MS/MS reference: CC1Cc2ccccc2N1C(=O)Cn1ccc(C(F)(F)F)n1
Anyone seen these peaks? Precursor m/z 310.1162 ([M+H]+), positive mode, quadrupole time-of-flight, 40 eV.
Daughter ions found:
118.0654 (39)(C8H8N+) 129.0701 (24) 130.0669 (15) 131.0733 (24)(C9H9N+) 134.0965 (17)(C9H12N+) 146.0970 (74)(C10H12N+) 149.0327 (100)(C5H4F3N2+) 156.0813 (50)(C11H10N+)
CCS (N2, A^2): 168.5
